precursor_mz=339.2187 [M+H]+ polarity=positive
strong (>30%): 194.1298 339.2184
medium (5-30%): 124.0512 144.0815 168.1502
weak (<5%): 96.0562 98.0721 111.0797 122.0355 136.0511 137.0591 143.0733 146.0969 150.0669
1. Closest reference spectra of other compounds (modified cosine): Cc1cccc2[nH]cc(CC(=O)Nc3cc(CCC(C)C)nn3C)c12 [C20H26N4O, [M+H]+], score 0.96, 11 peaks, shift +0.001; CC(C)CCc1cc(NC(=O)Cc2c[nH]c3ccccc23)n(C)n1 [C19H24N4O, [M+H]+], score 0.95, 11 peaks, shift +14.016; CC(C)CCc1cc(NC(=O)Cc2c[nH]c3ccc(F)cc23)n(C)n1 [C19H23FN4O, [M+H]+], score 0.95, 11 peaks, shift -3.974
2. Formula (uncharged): C20H26N4O
3. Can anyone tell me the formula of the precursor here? C20H27N4O+
4. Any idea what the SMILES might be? Cc1cccc2c(CC(=O)Nc3cc(CCC(C)C)nn3C)c[nH]c12
5. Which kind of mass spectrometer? Bruker timsTOF Pro 2
6. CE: 20/40/60 eV combined
7. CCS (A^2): 190.5
